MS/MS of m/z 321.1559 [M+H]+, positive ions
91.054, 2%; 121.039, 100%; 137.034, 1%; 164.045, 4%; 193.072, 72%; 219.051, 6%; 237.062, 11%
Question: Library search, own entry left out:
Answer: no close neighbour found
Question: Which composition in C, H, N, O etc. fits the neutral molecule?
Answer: C15H20N4O4
Question: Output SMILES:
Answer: CCOc1ccc(-c2noc(CNC(=O)OC(C)(C)C)n2)cn1
Question: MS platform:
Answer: Orbitrap ID-X
Question: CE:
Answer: NCE 60
